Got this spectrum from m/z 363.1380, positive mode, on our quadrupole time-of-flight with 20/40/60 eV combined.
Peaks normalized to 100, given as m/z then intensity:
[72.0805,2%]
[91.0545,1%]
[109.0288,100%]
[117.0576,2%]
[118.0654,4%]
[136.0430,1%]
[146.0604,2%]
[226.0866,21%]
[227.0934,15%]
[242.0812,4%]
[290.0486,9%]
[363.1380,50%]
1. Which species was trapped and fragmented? [M+H]+
2. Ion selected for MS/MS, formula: C18H23N2O4S+
3. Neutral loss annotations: C4H11N (diethylamine) to 290.0486
4. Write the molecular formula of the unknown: C18H22N2O4S
5. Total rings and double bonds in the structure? 9
6. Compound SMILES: CCN(CC)S(=O)(=O)c1ccc2c(c1)CCN2C(=O)c1ccc(C)o1
